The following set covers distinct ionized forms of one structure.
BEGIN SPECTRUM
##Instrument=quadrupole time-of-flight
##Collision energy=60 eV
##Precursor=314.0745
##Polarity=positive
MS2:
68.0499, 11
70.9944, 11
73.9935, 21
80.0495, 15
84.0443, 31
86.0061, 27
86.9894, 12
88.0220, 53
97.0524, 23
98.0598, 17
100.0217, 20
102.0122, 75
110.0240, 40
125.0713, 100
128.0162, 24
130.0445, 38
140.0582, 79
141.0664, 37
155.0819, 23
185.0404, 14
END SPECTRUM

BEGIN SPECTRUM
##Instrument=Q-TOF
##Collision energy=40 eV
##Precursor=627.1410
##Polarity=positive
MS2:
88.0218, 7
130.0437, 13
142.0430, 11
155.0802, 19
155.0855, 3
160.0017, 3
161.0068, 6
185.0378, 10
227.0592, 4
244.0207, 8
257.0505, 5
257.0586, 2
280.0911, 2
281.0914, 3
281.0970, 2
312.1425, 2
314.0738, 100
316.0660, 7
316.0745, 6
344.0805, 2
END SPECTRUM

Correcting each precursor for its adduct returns 313.0672 from 314.0745 as [M+H]+; 313.0669 from 627.1410 as [2M+H]+.
1. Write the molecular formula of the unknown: C11H15N5O2S2
2. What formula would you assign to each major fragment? from the [2M+H]+ precursor, 314.0738 C11H16N5O2S2+; 185.0378 C7H9N2O2S+; 155.0802 C7H11N2O2+; 130.0437 C4H8N3S+
3. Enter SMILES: n1(C)c(=O)cc(CSc2nnc(NCC)s2)n(C)c1=O
